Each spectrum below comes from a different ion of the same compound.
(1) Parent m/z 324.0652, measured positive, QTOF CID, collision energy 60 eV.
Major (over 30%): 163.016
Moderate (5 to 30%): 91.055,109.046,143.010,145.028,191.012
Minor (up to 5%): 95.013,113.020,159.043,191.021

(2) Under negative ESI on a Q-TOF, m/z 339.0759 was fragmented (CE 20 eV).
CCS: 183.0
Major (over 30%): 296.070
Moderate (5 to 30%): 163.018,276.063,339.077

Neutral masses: 340.0845 from 324.0652 as [M+H-NH3]+, 340.0832 from 339.0759 as [M-H]-.
Q: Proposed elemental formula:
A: C16H12F4N2O2
Q: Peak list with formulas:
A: from the [M-H]- precursor, 296.070 C15H10F4NO-; 276.063 C15H9F3NO-; 163.018 C7H3F4-
Q: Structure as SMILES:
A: NC(=O)C(NC(=O)c1ccc(F)c(C(F)(F)F)c1)c1ccccc1
